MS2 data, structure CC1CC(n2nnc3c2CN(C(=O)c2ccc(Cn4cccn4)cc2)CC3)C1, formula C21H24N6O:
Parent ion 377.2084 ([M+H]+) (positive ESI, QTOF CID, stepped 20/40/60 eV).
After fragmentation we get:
**above 30% of base peak** 377.209,241.109,91.055
**5-30%** 309.146,185.072,185.106,309.171,213.103,213.114,184.099,123.067
**below 5%** 119.050
CCS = 195.1
